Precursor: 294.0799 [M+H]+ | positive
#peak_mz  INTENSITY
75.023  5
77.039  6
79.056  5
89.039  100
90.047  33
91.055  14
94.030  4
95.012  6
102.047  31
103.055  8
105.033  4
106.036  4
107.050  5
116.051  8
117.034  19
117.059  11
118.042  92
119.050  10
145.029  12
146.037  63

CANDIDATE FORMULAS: C14H15NO4S (+1.5 ppm), C9H18F3NO2S2 (-1.6 ppm), C11H16FNO5S (-2.4 ppm); 43 CHNOPSFCl formulas within 10 ppm
FORMULA: C14H15NO4S
FRAGMENTS: 146.037 C9H6O2+, 145.029 C9H5O2+, 119.050 C8H7O+, 118.042 C8H6O+, 117.034 C8H5O+, 103.055 C8H7+, 102.047 C8H6+, 77.039 C6H5+
SMILES: O=c1ccc2cc(S(=O)(=O)NC3CCCC3)ccc2o1
INSTRUMENT: Bruker timsTOF Pro 2
COLLISION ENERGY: 60 eV
CCS: 170.9
